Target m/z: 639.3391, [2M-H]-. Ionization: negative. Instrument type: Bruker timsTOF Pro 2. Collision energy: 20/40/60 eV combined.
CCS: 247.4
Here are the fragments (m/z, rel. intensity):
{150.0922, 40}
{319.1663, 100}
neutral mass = 320.1736
precursor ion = C34H47N4O8-
fragments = 319.1663 C17H23N2O4-; 150.0922 C9H12NO-
formula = C17H24N2O4
groups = carboxylic acid, amide, piperidine
smiles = c12onc(C(=O)N3CCCCC3CC(=O)O)c1CC(C)(C)CC2
